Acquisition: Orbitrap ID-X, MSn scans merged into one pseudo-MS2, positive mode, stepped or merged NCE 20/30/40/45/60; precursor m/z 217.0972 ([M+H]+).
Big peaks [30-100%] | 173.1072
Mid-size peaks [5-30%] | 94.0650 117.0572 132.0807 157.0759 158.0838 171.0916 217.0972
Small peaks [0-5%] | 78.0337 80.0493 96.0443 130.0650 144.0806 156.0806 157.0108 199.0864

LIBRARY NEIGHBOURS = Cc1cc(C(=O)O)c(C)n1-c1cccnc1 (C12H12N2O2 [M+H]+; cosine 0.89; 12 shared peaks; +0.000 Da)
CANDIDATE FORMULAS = C12H12N2O2 (+0.2 ppm), C9H16ClF3 (+3.1 ppm), C7H15F3N2S (-4.1 ppm), C7H13ClN6 (+4.2 ppm)
FORMULA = C12H12N2O2
RDBE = 8
SMILES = Cc1cc(C(=O)O)c(C)n1-c1ccccn1
NAME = 2,5-dimethyl-1-(pyridin-2-yl)-1H-pyrrole-3-carboxylic acid
